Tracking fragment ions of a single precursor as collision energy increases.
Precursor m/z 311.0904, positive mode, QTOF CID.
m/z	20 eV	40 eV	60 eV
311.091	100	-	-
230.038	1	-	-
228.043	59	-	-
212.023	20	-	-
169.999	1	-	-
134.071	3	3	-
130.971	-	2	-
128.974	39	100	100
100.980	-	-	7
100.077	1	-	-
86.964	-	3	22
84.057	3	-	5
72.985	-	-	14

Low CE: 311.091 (C13H16ClN4O3+) most intense. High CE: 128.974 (C5H2ClO2+) most intense.
1. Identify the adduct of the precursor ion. [M+H]+
2. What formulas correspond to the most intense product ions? 228.043 C10H11ClNO3+, 128.974 C5H2ClO2+, 72.985 C3H2Cl+
3. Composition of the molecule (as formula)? C13H15ClN4O3
4. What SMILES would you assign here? COC1CC(c2nncn2C)N(C(=O)c2ccoc2Cl)C1
